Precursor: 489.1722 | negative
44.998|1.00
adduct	[M+HCOO]-
formula	C21H25FN6O2S
precursor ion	C22H26FN6O4S-
smiles	CCn1nc(C)c(S(=O)(=O)N(C)C2CN(c3ccc(-c4ccc(F)cc4)nn3)C2)c1C
instrument	Orbitrap ID-X
collision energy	NCE 20
